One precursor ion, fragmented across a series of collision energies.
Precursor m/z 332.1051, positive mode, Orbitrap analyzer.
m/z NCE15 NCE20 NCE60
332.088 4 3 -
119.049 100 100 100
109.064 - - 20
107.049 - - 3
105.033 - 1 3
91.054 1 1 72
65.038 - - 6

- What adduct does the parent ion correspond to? [M+H]+
- Fragment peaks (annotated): 119.049 C8H7O+; 109.064 C7H9O+; 91.054 C7H7+
- Anyone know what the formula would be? C18H18ClNO3
- Top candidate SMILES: Cc1ccccc1C(=O)OCC(=O)NCCc1ccc(Cl)cc1
